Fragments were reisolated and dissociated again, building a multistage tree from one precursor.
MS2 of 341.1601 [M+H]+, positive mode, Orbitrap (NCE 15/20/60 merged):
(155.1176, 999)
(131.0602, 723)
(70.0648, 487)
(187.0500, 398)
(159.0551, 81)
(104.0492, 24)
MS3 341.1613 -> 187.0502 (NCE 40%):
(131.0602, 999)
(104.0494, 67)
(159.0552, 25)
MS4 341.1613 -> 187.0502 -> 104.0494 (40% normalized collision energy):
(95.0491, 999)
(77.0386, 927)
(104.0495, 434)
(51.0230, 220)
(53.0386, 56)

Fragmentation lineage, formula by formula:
C18H21N4O3+ -(C8H14N2O)-> C10H7N2O2+ -(C3HNO2)-> C7H6N+
Question: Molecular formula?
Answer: C18H20N4O3
Question: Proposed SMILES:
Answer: O=C(NC1CC1)C1CCCN1C(=O)Cn1c(=O)cnc2ccccc21
